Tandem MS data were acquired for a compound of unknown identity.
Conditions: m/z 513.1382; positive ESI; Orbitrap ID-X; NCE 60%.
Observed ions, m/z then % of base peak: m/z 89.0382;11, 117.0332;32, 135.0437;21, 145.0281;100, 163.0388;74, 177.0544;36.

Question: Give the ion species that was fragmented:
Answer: [M+H-H2O]+
Question: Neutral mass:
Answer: 530.1424
Question: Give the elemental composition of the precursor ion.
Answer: C26H25O11+
Question: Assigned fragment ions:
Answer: 177.0544 C10H9O3+, 163.0388 C9H7O3+, 145.0281 C9H5O2+, 135.0437 C8H7O2+, 117.0332 C8H5O+, 89.0382 C7H5+
Question: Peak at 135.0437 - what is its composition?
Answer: C8H7O2+
Question: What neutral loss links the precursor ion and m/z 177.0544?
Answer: C16H16O8
Question: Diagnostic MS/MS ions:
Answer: 177.0544 = feruloyl acylium, 163.0388 = caffeoyl acylium
Question: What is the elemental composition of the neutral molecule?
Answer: C26H26O12
Question: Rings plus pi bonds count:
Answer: 14
Question: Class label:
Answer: Organic oxygen compounds > Organooxygen compounds
Question: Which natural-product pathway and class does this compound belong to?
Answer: Shikimates and Phenylpropanoids; Phenylpropanoids (C6-C3); Cinnamic acids and derivatives
Question: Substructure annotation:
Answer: carboxylic acid, ester, phenol, alcohol, methoxy, benzene ring
Question: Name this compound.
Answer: 4-Caffeoyl-5-feruloylquinic acid
Question: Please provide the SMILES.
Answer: COc1cc(C=CC(=O)OC2CC(O)(C(=O)O)CC(O)C2OC(=O)C=Cc2ccc(O)c(O)c2)ccc1O
Question: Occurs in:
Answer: Coffea canephora
